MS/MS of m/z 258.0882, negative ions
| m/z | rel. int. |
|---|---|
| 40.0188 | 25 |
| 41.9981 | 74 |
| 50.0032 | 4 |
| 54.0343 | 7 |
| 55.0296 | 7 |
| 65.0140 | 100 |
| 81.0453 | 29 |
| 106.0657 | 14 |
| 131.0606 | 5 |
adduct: [M-H]-
candidate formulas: C13H13N3O3 (-0.8 ppm), C9H17F3NO2P (+2.2 ppm), C8H14ClN7O (+2.5 ppm), C6H19ClN5O2P (-3.9 ppm), C7H19Cl2N5O (-4.6 ppm); 10 CHNOPSFCl formulas within 5 ppm
formula: C13H13N3O3
fragments: 106.0657 C7H8N-, 81.0453 C4H5N2-, 65.0140 C3HN2-, 41.9981 CNO-
smiles: c1cc(NC(=O)c2cc(C(=O)O)nn2C)ccc1C
instrument: Orbitrap ID-X
collision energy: NCE 60
